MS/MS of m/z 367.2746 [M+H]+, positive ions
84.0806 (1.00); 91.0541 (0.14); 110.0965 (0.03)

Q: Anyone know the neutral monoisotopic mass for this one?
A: 366.2671
Q: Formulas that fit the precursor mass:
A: C24H34N2O (+0.6 ppm), C21H35FN2O2 (-2.5 ppm), C19H34F4N2 (+4.1 ppm), C14H35FN8S (-4.4 ppm), C17H31FN8 (+4.8 ppm); 10 CHNOPSFCl formulas within 5 ppm
Q: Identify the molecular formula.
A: C24H34N2O
Q: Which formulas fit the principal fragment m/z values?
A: 110.0965 C7H12N+; 91.0541 C7H7+; 84.0806 C5H10N+
Q: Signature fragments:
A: 91.0541 = benzyl/tropylium
Q: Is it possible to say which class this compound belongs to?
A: Benzene and substituted derivatives / Phenylmethylamines
Q: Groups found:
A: tertiary amine, aniline nitrogen, benzene ring, pyrrolidine
Q: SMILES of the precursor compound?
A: c1ccccc1N(Cc1ccccc1)CC(COCC(C)C)N1CCCC1
Q: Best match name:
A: bepridil
Q: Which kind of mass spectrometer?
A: Orbitrap ID-X
Q: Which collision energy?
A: NCE 60
